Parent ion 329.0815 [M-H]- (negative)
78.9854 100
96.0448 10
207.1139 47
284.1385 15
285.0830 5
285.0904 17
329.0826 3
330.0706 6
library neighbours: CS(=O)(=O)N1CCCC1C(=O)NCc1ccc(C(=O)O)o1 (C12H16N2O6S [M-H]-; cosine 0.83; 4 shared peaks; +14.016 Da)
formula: C13H18N2O6S
fragments: 285.0904 C12H17N2O4S-; 207.1139 C11H15N2O2-; 96.0448 C5H6NO-; 78.9854 CH3O2S-
groups: carboxylic acid; amide; sulfonamide; piperidine; furan
smiles: N(Cc1ccc(C(=O)O)o1)C(=O)C1CCCCN1S(C)(=O)=O
instrument: Bruker timsTOF Pro 2
collision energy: stepped 20/40/60 eV
ccs: 178.4
